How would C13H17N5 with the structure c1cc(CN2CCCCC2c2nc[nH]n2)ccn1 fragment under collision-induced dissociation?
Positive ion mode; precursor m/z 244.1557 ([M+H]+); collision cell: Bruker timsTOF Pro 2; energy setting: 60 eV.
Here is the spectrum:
**LARGE, over 30%** 92.050 [C6H6N+]
**MEDIUM, 5 to 30%** 65.040 [C5H5+], 175.123 [C11H15N2+]
**SMALL, up to 5%** 80.050 [C5H6N+], 82.066 [C5H8N+], 106.065 [C7H8N+], 147.092 [C9H11N2+]
Ion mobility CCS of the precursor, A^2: 155.9
